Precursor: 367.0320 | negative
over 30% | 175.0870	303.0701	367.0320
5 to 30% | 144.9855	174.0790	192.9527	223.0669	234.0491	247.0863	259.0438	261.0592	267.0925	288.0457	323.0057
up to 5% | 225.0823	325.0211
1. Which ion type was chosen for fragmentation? [M-H]-
2. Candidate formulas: C15H16Cl2F2O4 (-0.3 ppm), C16H14ClFN2O3S (-1.3 ppm), C11H23Cl2O5PS (+3.2 ppm); 90 CHNOPSFCl formulas within 5 ppm
3. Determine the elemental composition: C16H14ClFN2O3S
4. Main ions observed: 192.9527 C6H3ClFO2S-, 175.0870 C10H11N2O-, 174.0790 C10H10N2O-
5. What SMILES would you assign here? c1cc(NS(=O)(=O)c2cc(F)cc(Cl)c2)cc2c1CN(C(C)=O)C2
6. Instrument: Orbitrap ID-X
7. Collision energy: 45% (normalized)
